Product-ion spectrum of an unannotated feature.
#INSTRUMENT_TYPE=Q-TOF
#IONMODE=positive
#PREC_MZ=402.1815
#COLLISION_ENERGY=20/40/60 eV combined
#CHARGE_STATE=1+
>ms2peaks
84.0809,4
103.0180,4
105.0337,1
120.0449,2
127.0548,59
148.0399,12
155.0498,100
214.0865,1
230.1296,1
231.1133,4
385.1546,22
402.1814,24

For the [M+H]+ case the neutral comes to 402.1815 - 1.0073 = 401.1742 Da.
How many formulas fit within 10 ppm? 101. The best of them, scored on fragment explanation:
C24H23N3O3 +0.7 ppm, 100%
C17H23N9OS -1.0 ppm, 100%
C14H21F2N9O3 +1.7 ppm, 100%
Equal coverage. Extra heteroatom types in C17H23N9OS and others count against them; C24H23N3O3 stands (+0.7 ppm, RDBE 15).
Observed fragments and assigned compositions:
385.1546 C24H21N2O3+, loss of ammonia (H3N)
231.1133 C13H15N2O2+, loss of C11H9NO
155.0498 C11H7O+, loss of C13H17N3O2
148.0399 C8H6NO2+, loss of C16H18N2O
127.0548 C10H7+, loss of C14H17N3O3
103.0180 C7H3O+, loss of C17H21N3O2
84.0809 C5H10N+, loss of C19H14N2O3; tetrahydropyridinium (piperidine type)
This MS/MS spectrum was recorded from NC(=O)c1ccc(C(=O)N2CCCC(NC(=O)c3ccc4ccccc4c3)C2)cc1, which has the formula C24H23N3O3.
